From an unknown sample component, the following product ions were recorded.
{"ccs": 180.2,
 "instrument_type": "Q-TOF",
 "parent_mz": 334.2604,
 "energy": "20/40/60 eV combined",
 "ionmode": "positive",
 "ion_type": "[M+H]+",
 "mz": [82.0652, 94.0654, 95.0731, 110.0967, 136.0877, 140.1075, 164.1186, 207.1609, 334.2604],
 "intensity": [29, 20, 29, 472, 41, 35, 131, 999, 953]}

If [M+H]+ is correct, the neutral compound is 334.2604 - 1.0073 = 333.2531 Da.
Only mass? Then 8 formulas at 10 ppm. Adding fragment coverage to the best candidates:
C18H31N5O +0.8 ppm, 100%
C15H32FN5O2 -2.6 ppm, 34%
C16H36N3O2P -4.2 ppm, 89%
C17H36ClN3O -4.7 ppm, 57%
C17H35NO5 +4.8 ppm, 57%
Record: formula C18H31N5O; mass accuracy +0.8 ppm; RDBE 6; chosen by fragment support.
Peak-by-peak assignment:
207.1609 C11H19N4+, loss of C7H13NO
164.1186 C9H14N3+, loss of C9H18N2O
140.1075 C8H14NO+, loss of C10H18N4
136.0877 C7H10N3+, loss of C11H22N2O
110.0967 C7H12N+, loss of C11H20N4O
In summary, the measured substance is C1CC(Cn2nc(C)nc2C)CN(CCC(=O)N2CCCCC2)C1, of composition C18H31N5O.
